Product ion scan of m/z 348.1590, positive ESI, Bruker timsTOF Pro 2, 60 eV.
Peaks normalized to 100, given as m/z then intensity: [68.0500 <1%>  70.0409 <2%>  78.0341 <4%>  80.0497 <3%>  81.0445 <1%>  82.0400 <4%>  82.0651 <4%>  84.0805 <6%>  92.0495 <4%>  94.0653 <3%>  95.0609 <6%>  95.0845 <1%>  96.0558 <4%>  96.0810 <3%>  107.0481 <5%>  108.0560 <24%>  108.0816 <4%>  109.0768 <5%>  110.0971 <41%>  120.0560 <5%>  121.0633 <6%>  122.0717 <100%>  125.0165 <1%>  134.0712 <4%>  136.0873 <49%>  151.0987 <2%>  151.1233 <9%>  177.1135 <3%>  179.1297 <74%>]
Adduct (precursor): [M+H]+
Suggest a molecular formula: C17H22ClN5O
Best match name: N-[(2-chlorophenyl)methyl]-2-[4-(4H-1,2,4-triazol-3-yl)piperidin-1-yl]propanamide
Proposed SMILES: CC(C(=O)NCc1ccccc1Cl)N1CCC(c2nnc[nH]2)CC1
